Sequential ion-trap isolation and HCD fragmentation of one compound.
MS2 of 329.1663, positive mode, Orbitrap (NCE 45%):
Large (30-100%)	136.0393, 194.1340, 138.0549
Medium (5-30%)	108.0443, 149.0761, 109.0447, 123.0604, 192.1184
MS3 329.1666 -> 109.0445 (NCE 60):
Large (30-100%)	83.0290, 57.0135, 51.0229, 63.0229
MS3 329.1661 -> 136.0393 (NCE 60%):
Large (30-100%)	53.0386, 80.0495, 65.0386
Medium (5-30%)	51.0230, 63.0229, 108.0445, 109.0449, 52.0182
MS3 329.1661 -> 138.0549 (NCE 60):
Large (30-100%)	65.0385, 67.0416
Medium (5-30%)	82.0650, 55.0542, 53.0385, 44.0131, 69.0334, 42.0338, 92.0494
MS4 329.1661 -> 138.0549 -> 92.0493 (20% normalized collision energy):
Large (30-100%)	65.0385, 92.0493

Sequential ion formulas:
C19H22FN2O2+ -(C12H16N2O2)-> C7H6F+
C19H22FN2O2+ -(C12H16FN)-> C7H6NO2+
C19H22FN2O2+ -(C12H14FN)-> C7H8NO2+ -(CH2O2)-> C6H6N+
Selected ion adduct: [M+H]+. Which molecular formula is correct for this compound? C19H21FN2O2. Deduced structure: [nH]1cc(C(=O)N2CCCC(c3ccc(F)cc3)CC2)c(C)cc1=O.
